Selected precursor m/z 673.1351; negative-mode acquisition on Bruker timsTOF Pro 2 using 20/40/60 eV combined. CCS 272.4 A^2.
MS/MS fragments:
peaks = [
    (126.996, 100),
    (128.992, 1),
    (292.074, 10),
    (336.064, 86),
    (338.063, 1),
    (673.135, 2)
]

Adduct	[2M-H]-
Neutral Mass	337.0717
Formula	C16H16ClNO5
Fragments	336.064 C16H15ClNO5-; 292.074 C15H15ClNO3-; 126.996 C6H4ClO-
Groups	carboxylic acid, amide, benzene ring, furan, aryl chloride
Smiles	Cc1cc(C(=O)O)oc1C(=O)NCC(C)Oc1cccc(Cl)c1
